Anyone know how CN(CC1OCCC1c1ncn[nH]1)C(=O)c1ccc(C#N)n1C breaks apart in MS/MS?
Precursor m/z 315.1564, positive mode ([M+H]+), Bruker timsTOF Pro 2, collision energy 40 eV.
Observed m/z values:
    [133.0401, 100.0] C7H5N2O+
    [122.0716, 20.5] C6H8N3+
    [152.0824, 18.7] C7H10N3O+
    [110.0714, 8.9] C5H8N3+
    [150.0667, 8.6] C7H8N3O+
    [124.0872, 7.6] C6H10N3+
    [78.0338, 5.9] C5H4N+
    [105.0448, 5.5] C6H5N2+
    [108.0558, 3.7] C5H6N3+
    [134.0717, 2.6] C7H8N3+
Collision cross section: 177.7
